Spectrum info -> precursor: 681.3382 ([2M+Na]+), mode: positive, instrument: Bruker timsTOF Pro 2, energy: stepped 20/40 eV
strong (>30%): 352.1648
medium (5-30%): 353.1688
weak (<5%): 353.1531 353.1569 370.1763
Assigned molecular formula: C18H23N3O3
